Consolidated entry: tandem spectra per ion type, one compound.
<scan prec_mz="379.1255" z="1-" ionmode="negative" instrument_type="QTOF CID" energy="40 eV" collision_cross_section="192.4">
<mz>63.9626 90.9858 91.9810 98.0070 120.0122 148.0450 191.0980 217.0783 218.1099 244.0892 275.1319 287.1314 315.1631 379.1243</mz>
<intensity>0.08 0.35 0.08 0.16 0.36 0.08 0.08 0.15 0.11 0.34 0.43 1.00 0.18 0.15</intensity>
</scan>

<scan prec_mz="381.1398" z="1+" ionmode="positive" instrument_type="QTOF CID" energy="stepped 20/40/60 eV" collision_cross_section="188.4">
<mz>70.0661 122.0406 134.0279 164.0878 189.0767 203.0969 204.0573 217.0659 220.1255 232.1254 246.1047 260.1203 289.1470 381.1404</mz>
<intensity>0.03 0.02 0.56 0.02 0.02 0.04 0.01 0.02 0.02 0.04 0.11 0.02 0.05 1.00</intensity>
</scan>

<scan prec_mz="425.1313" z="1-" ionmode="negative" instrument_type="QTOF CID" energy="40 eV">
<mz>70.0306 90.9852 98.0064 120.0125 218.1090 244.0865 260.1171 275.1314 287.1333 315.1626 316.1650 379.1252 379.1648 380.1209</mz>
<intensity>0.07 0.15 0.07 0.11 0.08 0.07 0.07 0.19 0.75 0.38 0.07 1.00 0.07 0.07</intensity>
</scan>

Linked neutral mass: 380.1328 from 379.1255 as [M-H]-; 380.1325 from 381.1398 as [M+H]+; 380.1331 from 425.1313 as [M+HCOO]-
{"formula": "C17H21FN4O3S", "fragments": "from the [M+H]+ precursor, 289.1470 C15H18FN4O+; 246.1047 C13H13FN3O+; 232.1254 C13H15FN3+; 134.0279 C4H8NO2S+; 70.0661 C4H8N+", "smiles": "CCCc1c(NC(=O)CN2CCCS2(=O)=O)cnn1-c1ccc(F)cc1"}
